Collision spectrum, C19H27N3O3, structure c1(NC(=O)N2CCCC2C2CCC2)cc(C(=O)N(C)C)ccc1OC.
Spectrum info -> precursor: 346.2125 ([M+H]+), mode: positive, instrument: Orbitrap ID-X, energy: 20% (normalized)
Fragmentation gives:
strong (>30%): 126.127 [C8H16N+] 152.107 [C9H14NO+] 195.113 [C10H15N2O2+] 301.155 [C17H21N2O3+]
medium (5-30%): 67.054 [C5H7+] 109.101 [C8H13+] 126.091 [C7H12NO+] 129.138 130.065 [C9H8N+] 176.034 [C9H6NO3+] 221.092 [C11H13N2O3+] 346.210 [C19H28N3O3+]
weak (<5%): 124.112 [C8H14N+] 152.070 [C8H10NO2+] 163.086 [C9H11N2O+]
